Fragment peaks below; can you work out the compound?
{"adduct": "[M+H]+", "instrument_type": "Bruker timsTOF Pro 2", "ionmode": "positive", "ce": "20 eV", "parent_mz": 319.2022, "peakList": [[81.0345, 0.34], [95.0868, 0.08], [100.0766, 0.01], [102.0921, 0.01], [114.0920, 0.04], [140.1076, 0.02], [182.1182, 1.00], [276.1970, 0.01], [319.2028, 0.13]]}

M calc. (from [M+H]+): 319.2022 - 1.0073 = 318.1949 Da
Candidates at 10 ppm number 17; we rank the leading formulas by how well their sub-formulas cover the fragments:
C11H26N8OS -0.3 ppm, 100%
C15H27FN2O4 -1.8 ppm, 100%
C18H26N2O3 +1.8 ppm, 100%
C13H27ClN6O +4.5 ppm, 100%
C12H27N6O2P +5.1 ppm, 100%
Parsimony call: C18H26N2O3 (+1.8 ppm, RDBE 7) beats C11H26N8OS, which covers the fragments equally but needs more heteroatom kinds.
Main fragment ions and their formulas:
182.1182 C10H16NO2+, loss of C8H11NO
114.0920 C6H12NO+, loss of C12H15NO2
95.0868 C7H11+, loss of C11H16N2O3
81.0345 C5H5O+, loss of C13H22N2O2
Substructure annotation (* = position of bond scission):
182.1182 *N(Cc1ccco1)CC1CCCO1
114.0920 *CN(*)CC1CCCO1
95.0868 *C(C1CC1)C1CC1
81.0345 *Cc1ccco1
It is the C18H26N2O3 compound drawn as O=C(NC(C1CC1)C1CC1)N(Cc1ccco1)CC1CCCO1.
